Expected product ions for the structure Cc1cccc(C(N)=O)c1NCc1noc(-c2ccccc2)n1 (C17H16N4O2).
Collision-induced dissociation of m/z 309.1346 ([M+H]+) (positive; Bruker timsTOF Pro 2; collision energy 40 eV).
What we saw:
intense: 146.060 [C9H8NO+]	105.034 [C7H5O+]
moderate: 91.055 [C7H7+]	77.039 [C6H5+]	118.066 [C8H8N+]	119.049 [C8H7O+]
faint: 117.058 [C8H7N+]	116.050 [C8H6N+]	161.071 [C9H9N2O+]
CCS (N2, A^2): 173.1
